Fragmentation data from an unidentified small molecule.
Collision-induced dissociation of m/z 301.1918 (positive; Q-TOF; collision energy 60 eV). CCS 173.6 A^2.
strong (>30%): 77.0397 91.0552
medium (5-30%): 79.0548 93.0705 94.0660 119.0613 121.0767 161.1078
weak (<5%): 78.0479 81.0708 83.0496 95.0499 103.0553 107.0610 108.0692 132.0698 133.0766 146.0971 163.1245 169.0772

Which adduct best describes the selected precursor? [M+H]+. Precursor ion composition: C18H25N2O2+. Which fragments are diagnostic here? 77.0397 = phenyl. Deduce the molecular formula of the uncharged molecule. C18H24N2O2. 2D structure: O=C(Nc1ccccc1N1CCCC1)C1CC12CCOCC2.
